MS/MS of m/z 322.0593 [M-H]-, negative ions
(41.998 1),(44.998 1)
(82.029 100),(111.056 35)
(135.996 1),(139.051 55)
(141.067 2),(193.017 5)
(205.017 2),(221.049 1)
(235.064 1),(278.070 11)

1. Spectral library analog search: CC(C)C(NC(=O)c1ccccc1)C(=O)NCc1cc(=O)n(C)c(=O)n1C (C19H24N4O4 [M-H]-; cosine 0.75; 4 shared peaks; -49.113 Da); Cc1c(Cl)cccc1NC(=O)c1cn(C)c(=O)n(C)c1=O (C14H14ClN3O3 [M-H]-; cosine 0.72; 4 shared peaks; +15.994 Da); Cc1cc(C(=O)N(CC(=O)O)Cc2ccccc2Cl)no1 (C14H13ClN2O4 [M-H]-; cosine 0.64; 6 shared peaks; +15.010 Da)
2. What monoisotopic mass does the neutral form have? 323.0673
3. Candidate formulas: C10H12F3N5O2S (+0.6 ppm), C14H14ClN3O4 (-2.2 ppm), C7H19ClFN5O2S2 (+4.0 ppm); 38 CHNOPSFCl formulas within 5 ppm
4. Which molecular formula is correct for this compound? C14H14ClN3O4
5. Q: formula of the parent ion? C14H13ClN3O4-
6. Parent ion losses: CO2 (carbon dioxide) to 278.070
7. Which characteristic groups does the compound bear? carboxylic acid, amide, lactam, benzene ring, aryl chloride
8. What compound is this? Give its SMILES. CN1N=C(C(=O)NC(C(=O)O)c2ccc(Cl)cc2)CCC1=O
9. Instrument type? Orbitrap ID-X
10. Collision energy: NCE 20
